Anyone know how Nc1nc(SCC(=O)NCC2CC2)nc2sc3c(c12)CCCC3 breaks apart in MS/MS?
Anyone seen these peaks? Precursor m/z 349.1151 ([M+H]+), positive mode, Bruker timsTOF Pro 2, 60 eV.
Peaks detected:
122.0066 2
149.0191 2
150.0378 2
163.0330 61
164.0410 7
177.0491 2
189.0491 5 C10H9N2S+
191.0642 100 C10H11N2S+
204.0602 2 C10H10N3S+
250.0476 6 C11H12N3S2+
